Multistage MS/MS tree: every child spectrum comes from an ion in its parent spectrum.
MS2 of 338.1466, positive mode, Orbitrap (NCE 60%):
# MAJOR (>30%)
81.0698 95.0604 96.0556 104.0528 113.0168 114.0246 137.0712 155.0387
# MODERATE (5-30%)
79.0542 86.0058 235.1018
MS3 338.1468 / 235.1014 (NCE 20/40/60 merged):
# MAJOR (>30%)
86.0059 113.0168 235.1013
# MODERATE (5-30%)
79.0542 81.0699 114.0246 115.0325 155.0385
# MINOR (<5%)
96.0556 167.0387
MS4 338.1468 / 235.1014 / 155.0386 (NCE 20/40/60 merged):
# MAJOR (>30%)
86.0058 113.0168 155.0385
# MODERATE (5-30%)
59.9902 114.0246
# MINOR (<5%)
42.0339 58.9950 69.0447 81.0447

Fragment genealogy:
C15H24N5S2+, minus C4H9NS gives C11H15N4S+, minus C6H8 gives C5H7N4S+
{"adduct": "[M+H]+", "formula": "C15H23N5S2", "smiles": "c12nc(C)cn1nc(NCC1(N3CCSCC3)CCCC1)s2"}
